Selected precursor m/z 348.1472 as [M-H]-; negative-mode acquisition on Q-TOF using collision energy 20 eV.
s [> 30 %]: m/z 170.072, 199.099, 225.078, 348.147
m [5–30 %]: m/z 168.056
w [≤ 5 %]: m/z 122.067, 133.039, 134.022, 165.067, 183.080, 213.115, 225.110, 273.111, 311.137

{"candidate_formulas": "C10H21FN9O2P (+1.4 ppm), C19H19N5O2 (+1.7 ppm), C11H20F5N5O2 (+2.2 ppm); 55 CHNOPSFCl formulas within 10 ppm", "formula": "C19H19N5O2", "fragments": "225.078 C12H9N4O-; 199.099 C11H11N4-; 170.072 C10H8N3-; 168.056 C10H6N3-; 165.067 C8H9N2O2-", "smiles": "C1(c2cccnc2)c2[nH]cnc2CCN1C(=O)Cc1ncccc1OC"}
